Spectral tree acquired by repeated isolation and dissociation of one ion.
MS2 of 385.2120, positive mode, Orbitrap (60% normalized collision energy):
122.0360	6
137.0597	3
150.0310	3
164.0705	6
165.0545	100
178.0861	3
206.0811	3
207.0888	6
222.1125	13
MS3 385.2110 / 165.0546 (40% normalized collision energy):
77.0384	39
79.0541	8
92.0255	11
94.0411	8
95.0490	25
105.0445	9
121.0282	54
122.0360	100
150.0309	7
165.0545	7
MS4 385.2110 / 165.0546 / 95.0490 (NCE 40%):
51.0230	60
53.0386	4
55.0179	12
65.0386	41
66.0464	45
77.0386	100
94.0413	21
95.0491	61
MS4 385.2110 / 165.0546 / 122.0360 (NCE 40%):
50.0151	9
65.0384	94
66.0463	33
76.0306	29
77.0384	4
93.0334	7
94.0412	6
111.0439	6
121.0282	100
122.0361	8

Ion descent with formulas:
C22H29N2O4+, minus C13H20N2O gives C9H9O3+, minus C3H2O2 gives C6H7O+
C22H29N2O4+, minus C13H20N2O gives C9H9O3+, minus C2H3O gives C7H6O2+
The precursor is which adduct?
[M+H]+
Q: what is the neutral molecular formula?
C22H28N2O4
Structure, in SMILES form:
O(C)c1cccc(C(=O)NCCCN2CCOC(c3ccccc3)C2)c1OC
